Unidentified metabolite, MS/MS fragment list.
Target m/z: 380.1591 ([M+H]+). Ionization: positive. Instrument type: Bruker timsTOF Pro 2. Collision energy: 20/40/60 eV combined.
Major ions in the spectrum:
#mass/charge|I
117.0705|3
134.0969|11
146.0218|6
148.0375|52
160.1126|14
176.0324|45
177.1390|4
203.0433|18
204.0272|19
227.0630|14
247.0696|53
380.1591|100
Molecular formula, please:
C19H20F3N3O2
Proposed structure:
O=C(Cn1cc(C(F)(F)F)ccc1=O)NCCN1CCc2ccccc2C1
Best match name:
2-[2-oxo-5-(trifluoromethyl)-1,2-dihydropyridin-1-yl]-N-[2-(1,2,3,4-tetrahydroisoquinolin-2-yl)ethyl]acetamide
